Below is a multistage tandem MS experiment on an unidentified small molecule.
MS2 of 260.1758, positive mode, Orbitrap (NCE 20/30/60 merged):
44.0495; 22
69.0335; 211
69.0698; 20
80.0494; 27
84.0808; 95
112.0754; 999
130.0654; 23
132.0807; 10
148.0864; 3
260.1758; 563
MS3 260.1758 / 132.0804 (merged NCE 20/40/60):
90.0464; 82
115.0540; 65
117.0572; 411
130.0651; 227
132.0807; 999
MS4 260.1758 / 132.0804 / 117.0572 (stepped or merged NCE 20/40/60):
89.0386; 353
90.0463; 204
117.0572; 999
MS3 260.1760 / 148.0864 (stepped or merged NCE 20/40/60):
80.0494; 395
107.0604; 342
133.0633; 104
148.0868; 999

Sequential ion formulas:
C15H22N3O+, minus C6H12N2O gives C9H10N+, minus CH3 gives C8H7N+
C15H22N3O+, minus C7H12O gives C8H10N3+
Question: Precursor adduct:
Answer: [M+H]+
Question: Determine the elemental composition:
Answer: C15H21N3O
Question: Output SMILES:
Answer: O=C1CCCN1CCN1CCCC1c1cccnc1
